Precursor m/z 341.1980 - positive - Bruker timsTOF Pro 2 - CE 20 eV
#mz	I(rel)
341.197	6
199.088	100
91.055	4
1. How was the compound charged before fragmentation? [M+H]+
2. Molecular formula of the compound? C19H24N4O2
3. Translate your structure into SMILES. Cc1c(C(=O)NC2CCC(=O)NC2(C)C)cnn1Cc1ccccc1
4. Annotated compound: 1-benzyl-N-(2,2-dimethyl-6-oxopiperidin-3-yl)-5-methyl-1H-pyrazole-4-carboxamide
